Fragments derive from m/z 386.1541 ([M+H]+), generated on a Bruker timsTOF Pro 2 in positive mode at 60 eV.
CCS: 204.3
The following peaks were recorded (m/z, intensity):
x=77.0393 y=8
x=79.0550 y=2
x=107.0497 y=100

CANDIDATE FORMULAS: C14H29Cl2N5OS (-0.4 ppm), C20H23N3O3S (+2.1 ppm), C9H24Cl2F3N9 (-4.0 ppm), C12H24FN5O6S (+9.6 ppm); 104 CHNOPSFCl formulas within 10 ppm
FORMULA: C20H23N3O3S
SMILES: CC(C)COc1ccc(CNc2ncnc3ccc(S(C)(=O)=O)cc23)cc1
NAME: 6-methanesulfonyl-N-{[4-(2-methylpropoxy)phenyl]methyl}quinazolin-4-amine
